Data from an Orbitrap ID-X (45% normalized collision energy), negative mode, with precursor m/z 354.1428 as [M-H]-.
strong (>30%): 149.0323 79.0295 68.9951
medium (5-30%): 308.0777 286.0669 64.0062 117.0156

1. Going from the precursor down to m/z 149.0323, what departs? C12H15NO2
2. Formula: C17H20F3N3O2
3. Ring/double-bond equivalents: 8
4. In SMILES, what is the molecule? COc1ccc(C(C)(C)C)cc1NC(=O)c1cc(C(F)(F)F)nn1C
